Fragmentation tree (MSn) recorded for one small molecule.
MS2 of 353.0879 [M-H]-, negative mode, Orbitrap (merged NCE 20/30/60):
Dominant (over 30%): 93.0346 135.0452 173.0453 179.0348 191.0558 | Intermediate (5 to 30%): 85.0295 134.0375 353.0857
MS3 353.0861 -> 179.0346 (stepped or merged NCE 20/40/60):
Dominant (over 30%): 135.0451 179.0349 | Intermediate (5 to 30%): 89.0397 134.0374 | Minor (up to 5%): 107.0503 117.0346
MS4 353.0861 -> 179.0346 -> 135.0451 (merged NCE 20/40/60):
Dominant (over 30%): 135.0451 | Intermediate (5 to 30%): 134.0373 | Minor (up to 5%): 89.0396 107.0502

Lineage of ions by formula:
C16H17O9- -(C7H10O5)-> C9H7O4- -(CO2)-> C8H7O2-
1. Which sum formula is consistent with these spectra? C16H18O9
2. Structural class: Organic oxygen compounds > Organooxygen compounds > Alcohols and polyols
3. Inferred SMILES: C1(O)(C(=O)O)CC(O)C(OC(=O)C=Cc2ccc(O)c(O)c2)C(O)C1
